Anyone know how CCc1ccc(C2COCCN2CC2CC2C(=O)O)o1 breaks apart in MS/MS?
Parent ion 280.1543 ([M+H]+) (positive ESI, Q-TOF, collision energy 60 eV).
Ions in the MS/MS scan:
- strong (above 30% of base peak): 71.0489 [C4H7O+]; 77.0379 [C6H5+]; 81.0334 [C5H5O+]; 107.0494 [C7H7O+]; 108.0571 [C7H8O+]; 123.0808 [C8H11O+]
- medium (5-30%): 67.0537 [C5H7+]; 79.0539 [C6H7+]; 80.0481 [C5H6N+]; 81.0569 [C5H7N+]; 91.0547 [C7H7+]; 94.0638 [C6H8N+]; 95.0491 [C6H7O+]; 97.0286 [C5H5O2+]; 99.0443 [C5H7O2+]; 123.0450 [C7H7O2+]
Ion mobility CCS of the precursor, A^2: 164.8
